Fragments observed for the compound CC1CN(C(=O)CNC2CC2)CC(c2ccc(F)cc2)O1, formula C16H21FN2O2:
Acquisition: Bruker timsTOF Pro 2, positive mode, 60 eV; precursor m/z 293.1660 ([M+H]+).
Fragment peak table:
strong (>30%): 70.0660 [C4H8N+] 103.0549 109.0455 [C7H6F+] 148.0561 [C9H7FN+]
medium (5-30%): 77.0392 83.0297 91.0545 [C7H7+] 101.0393 115.0542 [C9H7+] 121.0455 [C8H6F+] 122.0529 [C8H7F+] 123.0609 [C8H8F+] 133.0447 [C9H6F+] 135.0526 136.0562 [C8H7FN+] 137.0636 [C8H8FN+] 146.0530 [C10H7F+] 161.0642 [C10H8FN+] 162.0717 [C10H9FN+]
weak (<5%): 118.0654 [C8H8N+]
Collision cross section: 176.4
